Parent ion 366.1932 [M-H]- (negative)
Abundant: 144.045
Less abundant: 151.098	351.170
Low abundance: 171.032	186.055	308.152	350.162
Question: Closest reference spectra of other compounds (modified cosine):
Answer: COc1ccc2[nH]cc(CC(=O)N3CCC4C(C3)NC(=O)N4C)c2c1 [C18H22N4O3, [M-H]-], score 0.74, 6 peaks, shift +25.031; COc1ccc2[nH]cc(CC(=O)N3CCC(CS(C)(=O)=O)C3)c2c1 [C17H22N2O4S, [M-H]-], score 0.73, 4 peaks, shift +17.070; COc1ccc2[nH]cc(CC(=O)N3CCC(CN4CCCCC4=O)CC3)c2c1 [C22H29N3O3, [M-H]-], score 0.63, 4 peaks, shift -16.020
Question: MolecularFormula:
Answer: C20H25N5O2
Question: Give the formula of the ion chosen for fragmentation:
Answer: C20H24N5O2-
Question: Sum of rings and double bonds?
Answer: 11
Question: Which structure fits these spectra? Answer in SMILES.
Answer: n1(CC)cnnc1C1CCN(C(=O)Cc2c[nH]c3ccc(OC)cc23)CC1
Question: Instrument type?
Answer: Orbitrap ID-X
Question: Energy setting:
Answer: NCE 45%
